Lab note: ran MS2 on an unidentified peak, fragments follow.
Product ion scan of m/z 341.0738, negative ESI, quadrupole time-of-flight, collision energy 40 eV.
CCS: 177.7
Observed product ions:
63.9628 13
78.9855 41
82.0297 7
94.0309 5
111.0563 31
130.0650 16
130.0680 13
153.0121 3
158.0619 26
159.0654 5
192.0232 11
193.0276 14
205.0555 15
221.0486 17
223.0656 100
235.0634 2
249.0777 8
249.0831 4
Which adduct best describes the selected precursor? [M-H]-. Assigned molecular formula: C15H19ClN2O3S. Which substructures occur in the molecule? amide; sulfone; tertiary amine; benzene ring; aryl chloride. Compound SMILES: O=C(CN1CCS(=O)(=O)CC1)NC1(c2cccc(Cl)c2)CC1.
